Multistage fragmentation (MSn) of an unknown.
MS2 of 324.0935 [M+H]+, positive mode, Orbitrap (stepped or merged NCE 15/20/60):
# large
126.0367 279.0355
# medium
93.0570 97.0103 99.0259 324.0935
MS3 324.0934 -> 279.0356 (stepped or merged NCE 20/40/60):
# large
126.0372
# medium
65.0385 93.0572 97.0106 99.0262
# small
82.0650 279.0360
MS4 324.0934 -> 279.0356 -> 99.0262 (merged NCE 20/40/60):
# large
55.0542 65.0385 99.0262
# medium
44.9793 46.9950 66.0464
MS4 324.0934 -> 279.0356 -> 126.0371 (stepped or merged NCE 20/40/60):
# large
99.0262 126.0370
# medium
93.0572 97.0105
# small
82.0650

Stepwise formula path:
C15H19ClN3OS+ -(C2H7N)-> C13H12ClN2OS+ -(C8H5ClN2O)-> C5H7S+
C15H19ClN3OS+ -(C2H7N)-> C13H12ClN2OS+ -(C7H4ClNO)-> C6H8NS+
Formula: C15H18ClN3OS
Smiles: CN(C)C(CNC(=O)Nc1ccc(Cl)cc1)c1cccs1
